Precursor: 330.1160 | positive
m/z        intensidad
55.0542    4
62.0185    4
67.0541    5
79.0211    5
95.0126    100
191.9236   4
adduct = [M+H-H2O]+
formula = C18H21NO4S
precursor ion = C18H20NO3S+
fragments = 95.0126 C5H3O2+; 67.0541 C5H7+; 55.0542 C4H7+
rdbe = 9
smiles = CC(C)(C)C1CCc2c(sc(NC(=O)c3ccco3)c2C(=O)O)C1
name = CaCCinh-A01
instrument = Orbitrap ID-X
collision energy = NCE 60
